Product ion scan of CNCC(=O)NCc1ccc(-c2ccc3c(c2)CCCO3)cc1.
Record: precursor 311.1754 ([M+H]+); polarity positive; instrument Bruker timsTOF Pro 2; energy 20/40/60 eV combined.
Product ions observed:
{[152.0628,10] [165.0708,8] [167.0862,11] [195.0813,21] [223.1127,100]}
Ion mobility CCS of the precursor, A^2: 195.3
